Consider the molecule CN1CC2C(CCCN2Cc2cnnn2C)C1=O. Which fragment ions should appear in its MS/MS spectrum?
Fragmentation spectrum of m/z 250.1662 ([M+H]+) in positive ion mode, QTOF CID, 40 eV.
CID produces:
data = [
    (79.055, 4, "C6H7+"),
    (81.071, 8, "C6H9+"),
    (82.066, 8, "C5H8N+"),
    (84.057, 9, "C3H6N3+"),
    (94.066, 5, "C6H8N+"),
    (95.073, 5, "C6H9N+"),
    (96.045, 6, "C5H6NO+"),
    (96.081, 9, "C6H10N+"),
    (98.061, 12, "C5H8NO+"),
    (108.081, 9, "C7H10N+"),
    (110.061, 11, "C6H8NO+"),
    (110.097, 94, "C7H12N+"),
    (124.076, 10, "C7H10NO+"),
    (138.092, 26, "C8H12NO+"),
    (139.124, 6, "C8H15N2+"),
    (167.119, 100, "C9H15N2O+")
]
